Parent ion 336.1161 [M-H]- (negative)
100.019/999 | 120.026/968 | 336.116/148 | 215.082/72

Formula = C19H16FN3O2
Smiles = N#Cc1ccc(F)c(C(=O)NC2CCC(=O)NC2c2ccccc2)c1
Instrument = Bruker timsTOF Pro 2
Collision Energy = stepped 20/40/60 eV
Ccs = 180.9
